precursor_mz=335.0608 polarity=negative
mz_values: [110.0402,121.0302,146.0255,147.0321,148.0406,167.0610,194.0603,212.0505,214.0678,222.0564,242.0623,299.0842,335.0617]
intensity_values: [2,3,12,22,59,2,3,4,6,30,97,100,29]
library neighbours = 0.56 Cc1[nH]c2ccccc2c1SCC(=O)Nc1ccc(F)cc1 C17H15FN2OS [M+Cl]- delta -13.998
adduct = [M-H]-
candidate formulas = C16H14ClFN2O3 (+1.1 ppm), C12H16O11 (-3.5 ppm), C14H14Cl2N6 (+7.1 ppm), C13H18ClFN2O3S (-8.9 ppm); 106 CHNOPSFCl formulas within 10 ppm
formula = C16H14ClFN2O3
fragments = 299.0842 C16H12FN2O3-; 242.0623 C14H9FNO2-; 222.0564 C14H8NO2-; 214.0678 C13H9FNO-; 148.0406 C8H6NO2-
rdbe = 10
name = 5-[2-(2-chloro-4-hydroxyphenyl)acetamido]-2-fluoro-N-methylbenzamide
smiles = CNC(=O)c1cc(NC(=O)Cc2ccc(O)cc2Cl)ccc1F
instrument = Bruker timsTOF Pro 2
collision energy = stepped 20/40/60 eV
ccs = 167.3
